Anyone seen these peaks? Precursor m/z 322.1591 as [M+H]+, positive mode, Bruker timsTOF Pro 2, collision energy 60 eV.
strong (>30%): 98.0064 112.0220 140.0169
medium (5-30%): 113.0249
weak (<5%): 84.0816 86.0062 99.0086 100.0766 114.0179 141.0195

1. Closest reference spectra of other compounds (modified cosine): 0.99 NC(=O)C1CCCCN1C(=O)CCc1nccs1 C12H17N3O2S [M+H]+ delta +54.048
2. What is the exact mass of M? 321.1511
3. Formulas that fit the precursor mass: C11H18F3N7O (-2.1 ppm), C16H23N3O2S (+2.3 ppm), C13H21F6NO (-2.8 ppm); 34 CHNOPSFCl formulas within 10 ppm
4. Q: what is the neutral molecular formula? C16H23N3O2S
5. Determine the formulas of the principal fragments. 140.0169 C6H6NOS+; 112.0220 C5H6NS+; 98.0064 C4H4NS+
6. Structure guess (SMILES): C1CC(N2CCCCC2=O)CCN1C(=O)CCc1nccs1
